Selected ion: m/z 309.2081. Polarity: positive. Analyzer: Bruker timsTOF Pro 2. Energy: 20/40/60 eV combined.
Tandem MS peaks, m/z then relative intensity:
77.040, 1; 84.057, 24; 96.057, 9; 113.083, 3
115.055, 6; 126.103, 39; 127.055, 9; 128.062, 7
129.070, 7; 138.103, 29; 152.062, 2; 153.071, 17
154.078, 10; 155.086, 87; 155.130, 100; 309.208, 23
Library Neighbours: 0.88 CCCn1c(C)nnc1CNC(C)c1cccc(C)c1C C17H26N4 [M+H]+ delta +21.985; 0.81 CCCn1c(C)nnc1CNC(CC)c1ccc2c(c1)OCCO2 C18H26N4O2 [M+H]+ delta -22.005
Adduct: [M+H]+
Formula: C19H24N4
Fragments: 155.130 C7H15N4+, 155.086 C12H11+, 138.103 C7H12N3+, 126.103 C6H12N3+, 84.057 C3H6N3+
Rdbe: 10
Groups: secondary amine; benzene ring
Smiles: CCCn1c(C)nnc1CNC(C)c1ccc2ccccc2c1
Name: [(5-methyl-4-propyl-4H-1,2,4-triazol-3-yl)methyl][1-(naphthalen-2-yl)ethyl]amine
